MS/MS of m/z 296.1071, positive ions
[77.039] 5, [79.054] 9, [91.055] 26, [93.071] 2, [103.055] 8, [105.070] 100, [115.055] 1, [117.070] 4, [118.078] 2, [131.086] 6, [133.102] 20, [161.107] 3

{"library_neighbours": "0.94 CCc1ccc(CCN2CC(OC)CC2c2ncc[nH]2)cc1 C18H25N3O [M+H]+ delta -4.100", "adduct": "[M+H]+", "neutral_mass": "295.0991", "candidate_formulas": "C13H14F5NO (+0.9 ppm), C13H17N3O3S (+2.6 ppm), C13H17F4NS (-6.6 ppm), C10H21N3O3S2 (-8.8 ppm); 34 CHNOPSFCl formulas within 10 ppm", "formula": "C13H17N3O3S", "fragments": "133.102 C10H13+; 131.086 C10H11+; 105.070 C8H9+; 103.055 C8H7+; 91.055 C7H7+", "rdbe": "7", "smiles": "CCc1ccc(S(=O)(=O)Nc2nonc2C)cc1CC", "name": "3,4-diethyl-N-(4-methyl-1,2,5-oxadiazol-3-yl)benzene-1-sulfonamide", "instrument": "Bruker timsTOF Pro 2", "collision_energy": "40 eV", "ccs": "169.3"}
